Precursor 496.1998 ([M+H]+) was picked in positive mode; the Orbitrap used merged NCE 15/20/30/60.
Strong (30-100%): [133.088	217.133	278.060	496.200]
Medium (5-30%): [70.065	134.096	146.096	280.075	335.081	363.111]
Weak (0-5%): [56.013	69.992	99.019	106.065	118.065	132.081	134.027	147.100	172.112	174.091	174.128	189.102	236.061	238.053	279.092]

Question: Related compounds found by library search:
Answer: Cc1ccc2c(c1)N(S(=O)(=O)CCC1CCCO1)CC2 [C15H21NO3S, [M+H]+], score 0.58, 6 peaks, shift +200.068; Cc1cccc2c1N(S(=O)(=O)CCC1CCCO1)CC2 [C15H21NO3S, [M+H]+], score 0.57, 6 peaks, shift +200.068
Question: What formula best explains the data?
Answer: C25H29N5O4S
Question: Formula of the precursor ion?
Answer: C25H30N5O4S+
Question: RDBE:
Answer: 14
Question: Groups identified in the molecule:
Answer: amide, aniline nitrogen, sulfonamide, benzene ring, pyrrolidine
Question: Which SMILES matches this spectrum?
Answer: O=C(NCCCN1CCCc2ccccc21)c1nnc(-c2ccc(S(=O)(=O)N3CCCC3)cc2)o1
